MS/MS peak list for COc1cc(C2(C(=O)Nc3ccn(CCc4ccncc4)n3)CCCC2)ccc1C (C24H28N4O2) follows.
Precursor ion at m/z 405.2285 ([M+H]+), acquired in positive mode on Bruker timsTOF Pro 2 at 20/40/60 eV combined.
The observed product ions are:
106.0655 = 1.00 [C7H8N+]
135.0810 = 0.10 [C9H11O+]
189.1279 = 0.17 [C13H17O+]
300.1712 = 0.27 [C17H22N3O2+]
405.2293 = 0.04 [C24H29N4O2+]
CCS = 191.2
